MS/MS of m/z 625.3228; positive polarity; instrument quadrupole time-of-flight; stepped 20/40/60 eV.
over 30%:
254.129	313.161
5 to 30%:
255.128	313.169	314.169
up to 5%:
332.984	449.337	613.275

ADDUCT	[2M+H]+
NEUTRAL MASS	312.1586
FORMULA	C17H20N4O2
FRAGMENTS	254.129 C15H16N3O+
SMILES	CC(=O)N1CCCC(c2nn(-c3ccccc3)cc2C(N)=O)C1
